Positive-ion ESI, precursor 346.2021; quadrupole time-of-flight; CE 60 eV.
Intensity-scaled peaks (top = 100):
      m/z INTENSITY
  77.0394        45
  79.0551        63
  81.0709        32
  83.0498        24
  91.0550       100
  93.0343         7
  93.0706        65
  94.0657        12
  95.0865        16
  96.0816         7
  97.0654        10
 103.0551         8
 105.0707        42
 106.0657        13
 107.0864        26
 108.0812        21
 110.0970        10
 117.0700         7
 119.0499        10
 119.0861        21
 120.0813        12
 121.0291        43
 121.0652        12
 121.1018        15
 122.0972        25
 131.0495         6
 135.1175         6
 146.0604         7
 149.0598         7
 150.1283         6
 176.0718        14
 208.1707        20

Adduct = [M+H]+
Formula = C20H27NO4
Smiles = O=C(O)c1ccccc1OCCN1CC2(CCOCC2)C2CCCC21
